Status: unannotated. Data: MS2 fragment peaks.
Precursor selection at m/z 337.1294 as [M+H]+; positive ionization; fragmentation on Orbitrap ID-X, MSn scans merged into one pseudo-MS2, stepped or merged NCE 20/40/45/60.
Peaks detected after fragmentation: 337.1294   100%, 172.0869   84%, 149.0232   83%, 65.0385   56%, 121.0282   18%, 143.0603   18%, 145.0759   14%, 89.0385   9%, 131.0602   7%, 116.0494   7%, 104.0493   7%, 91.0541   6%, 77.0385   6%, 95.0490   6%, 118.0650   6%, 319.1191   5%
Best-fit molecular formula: C18H16N4O3
Top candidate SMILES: Cn1cc(-c2ccc(CNC(=O)c3ccc4c(c3)OCO4)cn2)cn1
